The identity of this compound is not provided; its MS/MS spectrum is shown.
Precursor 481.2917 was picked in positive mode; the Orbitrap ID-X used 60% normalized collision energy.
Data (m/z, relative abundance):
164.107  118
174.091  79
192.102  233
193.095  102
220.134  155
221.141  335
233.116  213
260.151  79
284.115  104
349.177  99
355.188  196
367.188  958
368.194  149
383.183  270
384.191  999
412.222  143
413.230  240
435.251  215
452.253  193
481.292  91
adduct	[M+H]+
neutral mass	480.2849
precursor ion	C26H37N6O3+
fragments	413.230 C21H29N6O3+; 384.191 C19H24N6O3+; 383.183 C19H23N6O3+; 367.188 C19H23N6O2+; 221.141 C13H19NO2+
formula	C26H36N6O3
rdbe	12
class	Phenylpiperidines
groups	lactam, alcohol, aniline nitrogen, benzene ring, piperidine, pyrimidine
smiles	CCOc1cc(N2CCC(O)CC2)ccc1Nc1ncc2c(n1)N(C1CCCC1)CCC(=O)N2C
name	Mps1-IN-2
